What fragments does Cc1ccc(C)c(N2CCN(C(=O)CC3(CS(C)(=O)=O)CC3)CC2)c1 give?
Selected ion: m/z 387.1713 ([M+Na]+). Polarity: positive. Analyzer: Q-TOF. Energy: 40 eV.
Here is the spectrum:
Product m/z: 121.064,133.087,147.102,188.130,189.137,191.155,201.130,217.134,218.123,285.199,387.174
height: 6,5,5,11,11,12,5,100,5,14,9
